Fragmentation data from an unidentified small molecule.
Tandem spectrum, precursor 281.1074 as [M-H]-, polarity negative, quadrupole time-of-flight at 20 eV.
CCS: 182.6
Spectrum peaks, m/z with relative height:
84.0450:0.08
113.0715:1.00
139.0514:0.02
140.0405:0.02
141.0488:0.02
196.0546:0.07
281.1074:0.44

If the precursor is [M-H]-, then M = 281.1074 + 1.0073 = 282.1147 Da.
Accurate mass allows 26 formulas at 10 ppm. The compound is C12H18N4O2S (-1.3 ppm, 6 rings plus double bonds).
What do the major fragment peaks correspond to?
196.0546 C8H10N3OS-, loss of C4H7NO
113.0715 C5H9N2O-, loss of C7H8N2OS
84.0450 C4H6NO-, loss of C8H11N3OS
Fragment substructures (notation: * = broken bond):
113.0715 *N1CC(C)(C(N)=O)C1
Everything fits CCc1nc(NC(=O)N2CC(C)(C(N)=O)C2)sc1C, a C12H18N4O2S molecule.
